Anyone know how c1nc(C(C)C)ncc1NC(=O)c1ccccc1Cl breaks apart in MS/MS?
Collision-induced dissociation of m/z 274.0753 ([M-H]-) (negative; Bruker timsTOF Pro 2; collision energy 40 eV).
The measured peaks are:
(95.025, 22)
(120.019, 26) "C5H2N3O-"
(146.037, 274) "C7H4N3O-"
(147.044, 724) "C7H5N3O-"
(162.068, 1000)
(219.072, 25)
(222.064, 41) "C13H8N3O-"
(274.073, 38) "C14H13ClN3O-"
CCS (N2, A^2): 167.0
